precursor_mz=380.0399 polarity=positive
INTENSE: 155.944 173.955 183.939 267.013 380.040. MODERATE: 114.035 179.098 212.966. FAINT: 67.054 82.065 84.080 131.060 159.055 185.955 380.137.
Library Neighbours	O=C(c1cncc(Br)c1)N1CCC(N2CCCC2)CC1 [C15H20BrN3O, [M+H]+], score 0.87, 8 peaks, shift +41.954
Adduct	[M+H]+
Neutral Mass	379.0332
Formula	C16H15BrFN3O2
Smiles	O=C(c1cncc(Br)c1)N1CCC(COc2ccc(F)cn2)C1
Name	3-bromo-5-(3-{[(5-fluoropyridin-2-yl)oxy]methyl}pyrrolidine-1-carbonyl)pyridine
Instrument	Orbitrap ID-X
Collision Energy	merged NCE 20/30/60
